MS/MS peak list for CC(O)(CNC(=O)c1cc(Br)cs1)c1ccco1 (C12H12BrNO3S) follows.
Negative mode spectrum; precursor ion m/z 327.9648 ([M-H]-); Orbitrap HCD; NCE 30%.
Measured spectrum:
41.9980	100	CNO-
78.9183	5	Br-
84.0447	4	C4H6NO-
98.0240	14	C4H4NO2-
160.9056	91	C4H2BrS-
166.0500	37	C8H8NO3-
259.9374	6	C8H7BrNO2S-
327.9639	3	C12H11BrNO3S-
